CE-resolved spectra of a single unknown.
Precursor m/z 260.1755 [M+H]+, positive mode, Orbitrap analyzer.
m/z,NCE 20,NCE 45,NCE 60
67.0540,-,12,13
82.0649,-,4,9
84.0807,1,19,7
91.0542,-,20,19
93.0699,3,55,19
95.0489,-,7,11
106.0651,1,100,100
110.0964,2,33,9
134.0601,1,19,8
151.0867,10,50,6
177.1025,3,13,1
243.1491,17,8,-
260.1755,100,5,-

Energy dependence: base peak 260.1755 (C15H22N3O+) at low CE -> 106.0651 (C7H8N+) at high CE.
What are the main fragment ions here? 243.1491 C15H19N2O+, 177.1025 C10H13N2O+, 151.0867 C8H11N2O+, 134.0601 C8H8NO+, 110.0964 C7H12N+, 106.0651 C7H8N+, 95.0489 C6H7O+, 93.0699 C7H9+. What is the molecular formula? C15H21N3O. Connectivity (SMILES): O=C(CCc1ccncc1)NC1CC2CCC(C1)N2.
